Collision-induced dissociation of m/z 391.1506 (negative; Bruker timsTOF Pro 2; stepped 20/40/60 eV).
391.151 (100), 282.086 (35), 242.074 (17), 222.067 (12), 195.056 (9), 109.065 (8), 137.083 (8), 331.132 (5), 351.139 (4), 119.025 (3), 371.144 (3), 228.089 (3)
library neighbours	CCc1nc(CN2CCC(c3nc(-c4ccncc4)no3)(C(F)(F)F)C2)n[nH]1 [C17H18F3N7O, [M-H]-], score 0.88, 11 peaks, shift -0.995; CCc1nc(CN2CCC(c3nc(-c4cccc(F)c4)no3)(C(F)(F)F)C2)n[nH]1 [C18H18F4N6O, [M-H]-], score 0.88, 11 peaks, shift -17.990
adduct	[M-H]-
candidate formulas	C15H29ClN6S2 (-1.2 ppm), C18H19F3N6O (+1.6 ppm), C18H27F3N2S2 (+2.8 ppm), C25H25FOS (-8.0 ppm); 130 CHNOPSFCl formulas within 10 ppm
formula	C18H19F3N6O
fragments	371.144 C18H17F2N6O-; 351.139 C18H16FN6O-; 331.132 C18H15N6O-; 282.086 C13H11F3N3O-; 242.074 C13H9FN3O-; 195.056 C12H7N2O-; 137.083 C6H9N4-
groups	tertiary amine, benzene ring, pyrrolidine, trifluoromethyl
smiles	CCc1nc(CN2CCC(c3nc(-c4ccccc4)no3)(C(F)(F)F)C2)n[nH]1
